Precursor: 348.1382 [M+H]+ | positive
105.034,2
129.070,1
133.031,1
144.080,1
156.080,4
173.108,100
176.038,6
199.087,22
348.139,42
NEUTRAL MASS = 347.1304
FORMULA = C17H21N3O3S
GROUPS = sulfone; nitrile; urea; benzene ring; pyrrolidine
SMILES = C1CCS(=O)(=O)C1CNC(=O)N1CC(C#N)C(c2ccccc2)C1
INSTRUMENT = Bruker timsTOF Pro 2
COLLISION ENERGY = 20 eV
CCS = 185.1
